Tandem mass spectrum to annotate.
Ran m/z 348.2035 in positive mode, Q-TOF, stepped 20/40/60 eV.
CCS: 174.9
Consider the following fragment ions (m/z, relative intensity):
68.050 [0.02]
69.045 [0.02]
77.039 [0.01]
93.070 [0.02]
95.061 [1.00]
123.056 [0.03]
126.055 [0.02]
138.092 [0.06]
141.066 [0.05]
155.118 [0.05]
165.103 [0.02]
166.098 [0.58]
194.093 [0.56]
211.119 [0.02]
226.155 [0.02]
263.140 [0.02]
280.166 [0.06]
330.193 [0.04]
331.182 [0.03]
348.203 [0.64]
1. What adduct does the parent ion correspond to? [M+H]+
2. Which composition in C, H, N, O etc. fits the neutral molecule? C17H25N5O3
3. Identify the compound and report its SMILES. C(C)(C(=O)N(C)CC(=O)NC1CCC(=O)NC1C1CC1)n1cccn1
